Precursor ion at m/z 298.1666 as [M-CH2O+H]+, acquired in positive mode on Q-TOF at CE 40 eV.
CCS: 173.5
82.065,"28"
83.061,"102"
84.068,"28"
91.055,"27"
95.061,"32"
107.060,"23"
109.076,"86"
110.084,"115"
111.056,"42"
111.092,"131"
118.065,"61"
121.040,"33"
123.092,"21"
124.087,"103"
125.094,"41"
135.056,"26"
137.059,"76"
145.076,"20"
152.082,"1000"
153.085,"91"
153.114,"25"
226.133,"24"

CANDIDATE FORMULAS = C17H21N5O2 (+1.1 ppm), C9H26ClN9S (-6.6 ppm), C11H26ClN5O4 (+7.8 ppm); 30 CHNOPSFCl formulas within 10 ppm
FORMULA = C17H21N5O2
FRAGMENTS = 152.082 C7H10N3O+, 124.087 C6H10N3+, 111.092 C6H11N2+, 110.084 C6H10N2+, 83.061 C4H7N2+
SMILES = Cc1cnn(CC(C)NCC(=O)N2CC(=O)Nc3ccccc32)c1
